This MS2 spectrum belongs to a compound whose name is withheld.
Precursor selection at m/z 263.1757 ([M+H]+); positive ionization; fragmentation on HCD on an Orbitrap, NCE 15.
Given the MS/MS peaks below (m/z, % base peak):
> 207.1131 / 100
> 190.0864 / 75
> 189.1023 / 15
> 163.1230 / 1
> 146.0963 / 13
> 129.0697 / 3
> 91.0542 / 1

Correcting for [M+H]+, the parent compound comes out at 263.1757 - 1.0073 = 262.1684 Da.
5 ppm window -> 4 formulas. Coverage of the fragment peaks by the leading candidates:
C15H22N2O2 +1.1 ppm, 100%
C8H22N8S -1.5 ppm, 84%
C10H23ClN6 +4.4 ppm, 7%
Unlike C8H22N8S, C15H22N2O2 can explain m/z 189.1023, namely as C11H13N2O+.
The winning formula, C15H22N2O2, shows a +1.1 ppm deviation and RDBE 6.
Peak-by-peak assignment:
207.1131 C11H15N2O2+, loss of butene (C4H8)
190.0864 C11H12NO2+, loss of C4H11N
189.1023 C11H13N2O+, loss of C4H10O
146.0963 C10H12N+, loss of C5H11NO2
129.0697 C10H9+, loss of C5H14N2O2
Fragment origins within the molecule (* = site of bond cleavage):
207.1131 *OC(=O)N1CC(N)C(c2ccccc2)C1
190.0864 *OC(=O)N1CC(*)C(c2ccccc2)C1
189.1023 *C(=O)N1CC(N)C(c2ccccc2)C1
What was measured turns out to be C1C(c2ccccc2)C(N)CN1C(=O)OC(C)(C)C, i.e. C15H22N2O2.
